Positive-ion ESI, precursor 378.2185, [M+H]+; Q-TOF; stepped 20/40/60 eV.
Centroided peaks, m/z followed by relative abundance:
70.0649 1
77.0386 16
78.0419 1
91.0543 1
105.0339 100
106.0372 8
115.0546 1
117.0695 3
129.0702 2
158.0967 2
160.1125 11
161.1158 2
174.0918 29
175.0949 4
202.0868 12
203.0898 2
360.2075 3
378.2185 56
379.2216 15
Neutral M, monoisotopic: 377.2103. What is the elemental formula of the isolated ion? C23H28N3O2+. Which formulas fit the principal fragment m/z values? 202.0868 C12H12NO2+; 174.0918 C11H12NO+; 160.1125 C11H14N+; 105.0339 C7H5O+; 77.0386 C6H5+. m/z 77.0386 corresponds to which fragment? C6H5+. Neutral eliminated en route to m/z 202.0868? C11H16N2. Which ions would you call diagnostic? 105.0339 = benzoyl, 77.0386 = phenyl. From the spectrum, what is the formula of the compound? C23H27N3O2. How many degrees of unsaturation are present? 12. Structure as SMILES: CN1CCC(NC(=O)C2CCCN2C(=O)c2ccccc2)C1c1ccccc1.
